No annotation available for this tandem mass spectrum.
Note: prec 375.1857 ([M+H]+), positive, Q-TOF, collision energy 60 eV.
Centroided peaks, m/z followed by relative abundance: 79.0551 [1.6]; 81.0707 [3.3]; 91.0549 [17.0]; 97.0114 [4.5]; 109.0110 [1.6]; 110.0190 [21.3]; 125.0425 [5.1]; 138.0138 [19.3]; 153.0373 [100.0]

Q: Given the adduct [M+H]+, what is the neutral mass? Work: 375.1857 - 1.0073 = 374.1784 Da.
We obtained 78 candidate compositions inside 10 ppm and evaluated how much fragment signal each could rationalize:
C12H26N10S2 +0.2 ppm, 100%
C19H26N4O2S +2.1 ppm, 100%
C11H22N10O5 +2.6 ppm, 100%
Tie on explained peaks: C19H26N4O2S vs C12H26N10S2. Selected C19H26N4O2S at +2.1 ppm, RDBE 9.
Assign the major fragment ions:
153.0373 C8H9OS+, loss of C11H18N4O
125.0425 C7H9S+, loss of C12H18N4O2
110.0190 C6H6S+, loss of C13H21N4O2
97.0114 C5H5S+, loss of C14H22N4O2
Product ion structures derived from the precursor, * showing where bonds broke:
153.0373 *C(=O)c1cc(C)c(CC)s1
125.0425 *c1cc(C)c(CC)s1
97.0114 *c1cc(C)c(*)s1
The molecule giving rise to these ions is CCOc1ccnc(N2CCCN(C(=O)c3cc(C)c(CC)s3)CC2)n1 (C19H26N4O2S).
